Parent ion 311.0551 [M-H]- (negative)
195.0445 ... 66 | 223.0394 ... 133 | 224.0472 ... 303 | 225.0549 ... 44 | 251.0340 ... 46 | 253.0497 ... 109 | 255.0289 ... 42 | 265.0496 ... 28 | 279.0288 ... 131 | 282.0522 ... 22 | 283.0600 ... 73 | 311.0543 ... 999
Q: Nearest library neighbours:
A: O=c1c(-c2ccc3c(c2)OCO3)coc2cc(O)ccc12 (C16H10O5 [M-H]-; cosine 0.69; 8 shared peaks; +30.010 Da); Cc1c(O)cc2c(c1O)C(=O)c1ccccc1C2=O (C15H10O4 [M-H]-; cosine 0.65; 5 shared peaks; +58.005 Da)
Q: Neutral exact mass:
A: 312.0634
Q: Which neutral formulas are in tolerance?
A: C7H14Cl2N8O2 (+2.2 ppm), C17H12O6 (-3.2 ppm), C15H11F3O4 (+4.6 ppm); 38 CHNOPSFCl formulas within 5 ppm
Q: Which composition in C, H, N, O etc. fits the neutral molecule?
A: C17H12O6
Q: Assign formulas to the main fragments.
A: 283.0600 C16H11O5-; 279.0288 C16H7O5-; 253.0497 C15H9O4-; 224.0472 C14H8O3-; 223.0394 C14H7O3-
Q: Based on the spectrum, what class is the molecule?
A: Benzenoids > Anthracenes > Anthracenecarboxylic acids and derivatives
Q: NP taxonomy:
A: Polyketides; Polycyclic aromatic polyketides
Q: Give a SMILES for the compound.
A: c12c(O)cccc1C(=O)c1cc(O)c(C(=O)OC)c(C)c1C2=O
Q: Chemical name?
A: aloesaponarin I
Q: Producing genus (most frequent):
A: Aloe
Q: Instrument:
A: Orbitrap ID-X
Q: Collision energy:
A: stepped or merged NCE 20/45/60
